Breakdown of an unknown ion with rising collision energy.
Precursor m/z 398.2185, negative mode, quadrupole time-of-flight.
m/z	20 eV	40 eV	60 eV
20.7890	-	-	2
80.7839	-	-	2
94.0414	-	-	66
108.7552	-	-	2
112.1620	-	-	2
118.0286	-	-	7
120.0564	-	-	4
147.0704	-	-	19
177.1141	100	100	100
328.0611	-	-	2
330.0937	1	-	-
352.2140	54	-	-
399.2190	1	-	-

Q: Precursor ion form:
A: [M+HCOO]-
Q: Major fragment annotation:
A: 352.2140 C20H26N5O-, 177.1141 C9H13N4-, 94.0414 C4H4N3-
Q: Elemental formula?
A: C20H27N5O
Q: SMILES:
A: CC(CCc1ccccc1)NC(=O)N1CCC(Nc2cccnn2)CC1
